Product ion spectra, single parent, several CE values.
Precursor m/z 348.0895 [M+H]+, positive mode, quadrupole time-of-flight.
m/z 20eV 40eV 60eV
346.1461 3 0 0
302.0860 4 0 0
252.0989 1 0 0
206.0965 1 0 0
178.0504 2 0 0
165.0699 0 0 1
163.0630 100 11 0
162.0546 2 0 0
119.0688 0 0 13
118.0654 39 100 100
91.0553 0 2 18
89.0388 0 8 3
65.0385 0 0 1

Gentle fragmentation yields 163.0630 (C9H9NO2+) as the main ion, while stronger fragmentation makes 118.0654 (C8H8N+) the main ion.
{"fragments": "163.0630 C9H9NO2+, 118.0654 C8H8N+, 91.0553 C7H7+", "formula": "C17H17NO5S", "name": "1-[4-(methoxymethyl)benzenesulfonyl]-2,3-dihydro-1H-indole-2-carboxylic acid", "smiles": "COCc1ccc(S(=O)(=O)N2c3ccccc3CC2C(=O)O)cc1"}
